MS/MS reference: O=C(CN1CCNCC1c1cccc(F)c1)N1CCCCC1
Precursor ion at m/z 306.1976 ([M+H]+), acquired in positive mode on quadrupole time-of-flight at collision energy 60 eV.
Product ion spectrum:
strong (>30%): 98.097, 109.046, 115.055, 127.055, 133.046, 135.049, 135.061, 146.053, 147.061, 148.058, 150.072, 164.087
